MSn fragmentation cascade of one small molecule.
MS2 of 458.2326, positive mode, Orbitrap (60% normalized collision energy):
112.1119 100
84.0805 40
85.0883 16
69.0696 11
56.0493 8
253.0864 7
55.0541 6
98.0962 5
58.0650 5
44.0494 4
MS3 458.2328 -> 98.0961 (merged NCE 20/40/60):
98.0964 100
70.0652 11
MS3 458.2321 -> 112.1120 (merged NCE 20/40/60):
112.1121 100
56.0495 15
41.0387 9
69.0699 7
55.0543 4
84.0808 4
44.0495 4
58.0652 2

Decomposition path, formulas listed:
C29H32NO4+ -(C23H20O4)-> C6H12N+
C29H32NO4+ -(C22H18O4)-> C7H14N+
1. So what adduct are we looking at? [M+H]+
2. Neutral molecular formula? C29H31NO4
3. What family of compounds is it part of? Flavonoids / Hydroxyflavonoids
4. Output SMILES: C(COc1ccc(C2Oc3cc(O)ccc3C(C)=C2c2ccc(O)cc2)cc1)N1CCCCC1
5. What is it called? rac-Acolbifene
